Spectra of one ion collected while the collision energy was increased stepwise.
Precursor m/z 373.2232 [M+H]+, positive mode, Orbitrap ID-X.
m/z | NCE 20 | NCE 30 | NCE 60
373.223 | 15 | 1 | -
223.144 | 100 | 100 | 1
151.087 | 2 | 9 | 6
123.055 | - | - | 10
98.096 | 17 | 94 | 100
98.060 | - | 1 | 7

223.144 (C12H19N2O2+) is most intense at low collision energy but is overtaken by 98.096 (C6H12N+) at high collision energy.
1. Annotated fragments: 223.144 C12H19N2O2+, 123.055 C6H7N2O+, 98.096 C6H12N+
2. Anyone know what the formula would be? C20H28N4O3
3. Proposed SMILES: N1(C)CC(C(=O)N2CCC(COc3cc(C4CCC4)ncn3)CC2)CC1=O
